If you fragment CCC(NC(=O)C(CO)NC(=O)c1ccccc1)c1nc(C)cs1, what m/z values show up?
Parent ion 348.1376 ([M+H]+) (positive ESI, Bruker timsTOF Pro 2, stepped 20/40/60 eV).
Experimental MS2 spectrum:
# large (over 30%)
140.0534 [C7H10NS+],105.0342 [C7H5O+]
# medium (5 to 30%)
157.0797 [C7H13N2S+],77.0394 [C6H5+],164.0711 [C9H10NO2+],348.1386 [C17H22N3O3S+],112.0222 [C5H6NS+],192.0660 [C10H10NO3+],330.1277 [C17H20N3O2S+]
# small (up to 5%)
191.0819 [C10H11N2O2+],174.0555 [C10H8NO2+],73.0114
